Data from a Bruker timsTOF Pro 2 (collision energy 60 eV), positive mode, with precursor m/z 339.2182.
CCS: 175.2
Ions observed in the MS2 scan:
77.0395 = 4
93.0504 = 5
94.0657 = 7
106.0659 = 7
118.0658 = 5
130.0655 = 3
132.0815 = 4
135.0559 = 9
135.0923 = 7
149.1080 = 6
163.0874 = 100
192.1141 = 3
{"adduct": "[M+H]+", "neutral_mass": "338.2107", "precursor_ion": "C20H27N4O+", "fragments": "163.0874 C9H11N2O+, 149.1080 C9H13N2+, 135.0923 C8H11N2+, 135.0559 C7H7N2O+, 118.0658 C8H8N+, 106.0659 C7H8N+, 94.0657 C6H8N+, 77.0395 C6H5+", "diagnostic_ions": "77.0395 = phenyl", "formula": "C20H26N4O", "rdbe": "10", "groups": "amide; aniline nitrogen; benzene ring; piperidine; pyrazole", "smiles": "n1c2c(c(C(=O)N3CCCC(Nc4ccccc4)C3)n1C)CCCC2", "name": "1-(2-methyl-4,5,6,7-tetrahydro-2H-indazole-3-carbonyl)-N-phenylpiperidin-3-amine"}
